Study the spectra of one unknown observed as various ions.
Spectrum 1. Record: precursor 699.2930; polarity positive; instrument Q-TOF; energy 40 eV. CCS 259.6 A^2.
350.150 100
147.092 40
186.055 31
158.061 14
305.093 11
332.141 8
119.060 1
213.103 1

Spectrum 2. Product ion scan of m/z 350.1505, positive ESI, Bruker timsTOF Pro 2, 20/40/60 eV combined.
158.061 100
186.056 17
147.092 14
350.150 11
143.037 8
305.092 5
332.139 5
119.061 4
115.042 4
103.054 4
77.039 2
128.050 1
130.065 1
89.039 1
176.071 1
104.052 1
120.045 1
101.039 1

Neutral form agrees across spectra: 349.1429 from 699.2930 as [2M+H]+, 349.1432 from 350.1505 as [M+H]+.
Question: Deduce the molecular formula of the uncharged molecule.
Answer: C20H19N3O3
Question: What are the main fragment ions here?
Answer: from the [M+H]+ precursor, 305.092 C18H13N2O3+, 186.056 C11H8NO2+, 158.061 C10H8NO+, 147.092 C9H11N2+, 143.037 C9H5NO+
Question: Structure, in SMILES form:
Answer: CCNC(=O)c1cccc(NC(=O)c2ccc3cc(OC)ccc3n2)c1
